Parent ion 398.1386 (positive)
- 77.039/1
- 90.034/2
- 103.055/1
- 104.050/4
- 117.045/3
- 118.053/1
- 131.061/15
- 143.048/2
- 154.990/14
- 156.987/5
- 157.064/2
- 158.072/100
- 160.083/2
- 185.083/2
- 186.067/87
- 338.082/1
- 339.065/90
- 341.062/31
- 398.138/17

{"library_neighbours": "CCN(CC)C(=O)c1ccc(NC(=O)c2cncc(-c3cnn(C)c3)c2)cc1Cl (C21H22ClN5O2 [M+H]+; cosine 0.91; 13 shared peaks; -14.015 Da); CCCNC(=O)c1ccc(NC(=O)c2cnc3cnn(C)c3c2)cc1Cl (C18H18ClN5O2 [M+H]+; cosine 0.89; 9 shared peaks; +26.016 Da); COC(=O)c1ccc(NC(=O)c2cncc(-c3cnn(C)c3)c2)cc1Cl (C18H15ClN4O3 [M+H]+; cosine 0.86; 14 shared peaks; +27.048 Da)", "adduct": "[M+H]+", "candidate_formulas": "C13H25ClF4N3O2P (+1.1 ppm), C20H20ClN5O2 (+1.9 ppm), C10H27Cl2FN7O2P (-2.9 ppm); 136 CHNOPSFCl formulas within 10 ppm", "formula": "C20H20ClN5O2", "fragments": "339.065 C17H12ClN4O2+, 186.067 C10H8N3O+, 158.072 C9H8N3+", "groups": "amide; benzene ring; pyridine; pyrazole; aryl chloride", "smiles": "CCCNC(=O)c1ccc(NC(=O)c2cncc(-c3cnn(C)c3)c2)cc1Cl", "instrument": "Bruker timsTOF Pro 2", "collision_energy": "20/40/60 eV combined", "ccs": "196.5"}
